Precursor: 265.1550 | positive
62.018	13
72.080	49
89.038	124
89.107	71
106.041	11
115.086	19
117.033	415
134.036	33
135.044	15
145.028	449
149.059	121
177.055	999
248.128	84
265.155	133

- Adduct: [M+H]+
- Give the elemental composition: C14H20N2O3
- Elemental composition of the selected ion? C14H21N2O3+
- Hallmark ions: 177.055 = feruloyl acylium
- Any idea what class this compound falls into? Phenylpropanoids and polyketides / Cinnamic acids and derivatives
- Molecule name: Feruloylputrescine
- Tentative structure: C(CCN)CNC(=O)C=Cc1ccc(O)c(OC)c1
- Most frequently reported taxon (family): Solanaceae
- Instrument: Orbitrap ID-X
- CE: stepped or merged NCE 20/30/60
